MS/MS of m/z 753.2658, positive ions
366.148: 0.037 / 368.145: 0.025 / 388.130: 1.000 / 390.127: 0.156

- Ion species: [2M+Na]+
- Composition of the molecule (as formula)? C19H24ClNO4
- Instrument: Bruker timsTOF Pro 2
- Which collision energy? 20/40/60 eV combined
- Collision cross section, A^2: 278.7
